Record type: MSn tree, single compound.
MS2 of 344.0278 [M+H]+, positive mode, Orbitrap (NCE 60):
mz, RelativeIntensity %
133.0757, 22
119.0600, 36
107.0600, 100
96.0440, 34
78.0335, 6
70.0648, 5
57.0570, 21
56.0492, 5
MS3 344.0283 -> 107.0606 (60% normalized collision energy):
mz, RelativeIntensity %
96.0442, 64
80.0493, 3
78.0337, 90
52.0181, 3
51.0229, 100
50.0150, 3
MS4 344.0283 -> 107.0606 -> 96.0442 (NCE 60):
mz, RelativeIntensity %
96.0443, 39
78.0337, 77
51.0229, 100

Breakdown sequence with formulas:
C13H15ClN3O2S2+ -(C7H8ClNO2S2)-> C6H7N2+
Question: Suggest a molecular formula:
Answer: C13H14ClN3O2S2
Question: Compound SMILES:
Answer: CN(C1CN(c2ccccn2)C1)S(=O)(=O)c1ccc(Cl)s1
